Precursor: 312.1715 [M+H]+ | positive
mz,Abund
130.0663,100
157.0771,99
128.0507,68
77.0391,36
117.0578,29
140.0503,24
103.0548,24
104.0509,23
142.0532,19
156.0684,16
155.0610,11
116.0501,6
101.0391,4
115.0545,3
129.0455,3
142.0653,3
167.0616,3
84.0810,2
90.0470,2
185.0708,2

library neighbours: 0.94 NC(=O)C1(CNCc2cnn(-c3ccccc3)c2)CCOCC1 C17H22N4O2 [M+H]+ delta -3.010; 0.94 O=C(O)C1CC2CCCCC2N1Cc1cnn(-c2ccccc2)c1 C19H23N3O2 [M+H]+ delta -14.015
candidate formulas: C18H21N3O2 (+2.7 ppm), C8H22FN9OS (-3.2 ppm), C13H22ClN7 (+5.5 ppm), C13H19F2N7 (-8.9 ppm); 25 CHNOPSFCl formulas within 10 ppm
formula: C18H21N3O2
fragments: 157.0771 C10H9N2+; 140.0503 C10H6N+; 128.0507 C9H6N+; 117.0578 C8H7N+; 77.0391 C6H5+
rdbe: 10
smiles: O=C(Cc1cnn(-c2ccccc2)c1)N1CCOC2CCCC21
instrument: Bruker timsTOF Pro 2
collision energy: 60 eV
ccs: 182.4
